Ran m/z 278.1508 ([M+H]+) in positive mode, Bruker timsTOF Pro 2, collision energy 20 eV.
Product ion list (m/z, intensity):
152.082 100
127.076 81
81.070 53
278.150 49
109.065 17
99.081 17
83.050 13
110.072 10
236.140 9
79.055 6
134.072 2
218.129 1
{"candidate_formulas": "C14H19N3O3 (+3.2 ppm), C13H24ClNO3 (-3.4 ppm), C14H19F4N (-6.6 ppm), C9H19F4N3O2 (+7.9 ppm); 13 CHNOPSFCl formulas within 10 ppm", "formula": "C14H19N3O3", "rdbe": "7", "smiles": "N(C(=O)C1CCCOCC1)c1ncccc1NC(C)=O", "name": "N-(3-acetamidopyridin-2-yl)oxepane-4-carboxamide"}
